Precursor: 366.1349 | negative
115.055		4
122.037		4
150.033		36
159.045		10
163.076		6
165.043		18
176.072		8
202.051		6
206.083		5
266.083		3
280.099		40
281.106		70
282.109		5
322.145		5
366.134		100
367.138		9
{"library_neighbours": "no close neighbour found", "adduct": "[M-H]-", "candidate_formulas": "C21H21NO5 (+0.6 ppm), C15H22N5O4P (+3.4 ppm), C19H26FNOS2 (-4.9 ppm); 79 CHNOPSFCl formulas within 10 ppm", "formula": "C21H21NO5", "fragments": "281.106 C17H15NO3-, 280.099 C17H14NO3-, 165.043 C8H7NO3-, 159.045 C10H7O2-, 150.033 C8H6O3-", "rdbe": "12", "smiles": "C=CCOc1ccc(C(=O)NC2(C(=O)O)Cc3ccccc3C2)cc1OC", "instrument": "Bruker timsTOF Pro 2", "collision_energy": "20 eV", "ccs": "200.5"}
